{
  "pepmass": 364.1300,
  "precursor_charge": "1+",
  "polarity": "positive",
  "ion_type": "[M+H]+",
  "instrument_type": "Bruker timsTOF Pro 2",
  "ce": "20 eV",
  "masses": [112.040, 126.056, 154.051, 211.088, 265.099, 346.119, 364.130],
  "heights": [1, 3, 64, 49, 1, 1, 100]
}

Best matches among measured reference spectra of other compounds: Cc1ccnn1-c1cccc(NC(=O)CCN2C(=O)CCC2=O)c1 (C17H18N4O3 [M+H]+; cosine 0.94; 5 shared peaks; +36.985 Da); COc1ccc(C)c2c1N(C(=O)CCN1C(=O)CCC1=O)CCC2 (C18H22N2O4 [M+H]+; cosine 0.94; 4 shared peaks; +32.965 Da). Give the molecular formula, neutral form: C20H17N3O4. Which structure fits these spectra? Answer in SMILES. O=C(CCN1C(=O)CCC1=O)Nc1ccc(-c2nc3ccccc3o2)cc1.
